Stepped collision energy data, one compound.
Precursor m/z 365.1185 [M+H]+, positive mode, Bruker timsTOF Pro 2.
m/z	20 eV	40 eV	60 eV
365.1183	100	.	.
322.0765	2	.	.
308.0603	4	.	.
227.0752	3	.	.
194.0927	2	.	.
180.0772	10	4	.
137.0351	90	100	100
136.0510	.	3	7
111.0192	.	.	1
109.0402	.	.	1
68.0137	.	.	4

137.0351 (C6H5N2O2+) becomes the base peak at high energy, while 365.1183 (C17H19ClFN4O2+) holds that role at low energy.
Assigned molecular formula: C17H18ClFN4O2. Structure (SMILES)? CC1CN(c2ccc(Cl)c(F)c2)CCN1C(=O)c1cc2n(n1)CCO2. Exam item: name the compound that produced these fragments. 4-(4-chloro-3-fluorophenyl)-2-methyl-1-{2H,3H-pyrazolo[3,2-b][1,3]oxazole-6-carbonyl}piperazine.
